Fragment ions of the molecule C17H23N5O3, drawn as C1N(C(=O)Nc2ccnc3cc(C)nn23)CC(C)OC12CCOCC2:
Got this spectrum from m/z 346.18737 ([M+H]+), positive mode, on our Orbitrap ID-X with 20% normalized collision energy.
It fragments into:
165.05449:2[C9H9O3+] 165.07112:2 172.13315:73[C9H18NO2+] 175.06150:100[C8H7N4O+] 216.07722:8
